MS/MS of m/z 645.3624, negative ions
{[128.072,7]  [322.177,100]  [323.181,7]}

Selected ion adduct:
[2M-H]-
Formula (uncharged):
C16H25N3O4
Fragmentation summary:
322.177 C16H24N3O4-, 128.072 C6H10NO2-
Assigned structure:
N1(C(=O)CCCc2nc(C(C)(C)C)no2)CCC(C(=O)O)CC1
MS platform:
Bruker timsTOF Pro 2
Which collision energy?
40 eV
CCS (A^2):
270.7
